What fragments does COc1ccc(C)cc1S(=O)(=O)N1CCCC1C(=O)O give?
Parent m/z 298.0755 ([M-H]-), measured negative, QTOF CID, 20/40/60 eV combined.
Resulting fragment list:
#1 185.028: 1.00 (C8H9O3S-)
#2 298.075: 0.16 (C13H16NO5S-)
#3 121.066: 0.10 (C8H9O-)
#4 119.050: 0.06 (C8H7O-)
#5 91.056: 0.03 (C7H7-)
#6 171.012: 0.02 (C7H7O3S-)
CCS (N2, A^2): 165.5
